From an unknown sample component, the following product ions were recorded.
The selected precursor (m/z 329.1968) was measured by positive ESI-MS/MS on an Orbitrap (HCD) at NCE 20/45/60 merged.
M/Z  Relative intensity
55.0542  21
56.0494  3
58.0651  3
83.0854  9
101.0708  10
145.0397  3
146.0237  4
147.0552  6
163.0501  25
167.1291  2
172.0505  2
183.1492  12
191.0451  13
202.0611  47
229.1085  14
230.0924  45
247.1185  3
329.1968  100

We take [M+H]+, so the intact neutral weighs 329.1968 - 1.0073 = 328.1895 Da.
Neutral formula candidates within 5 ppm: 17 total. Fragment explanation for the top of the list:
C18H24N4O2 -1.2 ppm, 94%
C9H26FN8O2P -1.6 ppm, 71%
C10H26ClFN8O -2.1 ppm, 72%
C11H24N10S -3.3 ppm, 37%
C11H21FN10O +3.5 ppm, 36%
Formula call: C18H24N4O2 | -1.2 ppm | RDBE 9
Product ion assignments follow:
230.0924 C12H12N3O2+, loss of C6H13N
229.1085 C12H13N4O+, loss of C6H12O
202.0611 C10H8N3O2+, loss of C8H17N
183.1492 C10H19N2O+, loss of C8H6N2O
147.0552 C8H7N2O+, loss of C10H18N2O
145.0397 C8H5N2O+, loss of C10H20N2O
101.0708 C4H9N2O+, loss of C14H16N2O
83.0854 C6H11+, loss of C12H14N4O2
55.0542 C4H7+, loss of C14H18N4O2
Pieces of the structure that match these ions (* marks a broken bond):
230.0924 *CCCNC(=O)c1nc(=O)c2ccccc2[nH]1
202.0611 *CNC(=O)c1nc(=O)c2ccccc2[nH]1
183.1492 *C(=O)NCCCNC1CCCCC1
147.0552 *c1nc(=O)c2ccccc2[nH]1
Assigned: N-[3-(cyclohexylamino)propyl]-4-oxo-3,4-dihydroquinazoline-2-carboxamide / C18H24N4O2 / O=C(NCCCNC1CCCCC1)c1nc(=O)c2ccccc2[nH]1
